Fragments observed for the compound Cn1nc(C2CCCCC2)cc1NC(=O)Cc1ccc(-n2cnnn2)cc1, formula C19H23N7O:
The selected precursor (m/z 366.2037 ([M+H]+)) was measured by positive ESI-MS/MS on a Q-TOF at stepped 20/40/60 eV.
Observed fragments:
{"Mz": [77.039, 81.045, 83.085, 98.071, 104.050, 131.061, 180.150, 206.130, 256.120, 338.198, 366.205],
 "RelativeIntensity": [25, 40, 29, 731, 29, 318, 605, 23, 48, 1000, 21]}
Ion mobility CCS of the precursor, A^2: 203.1
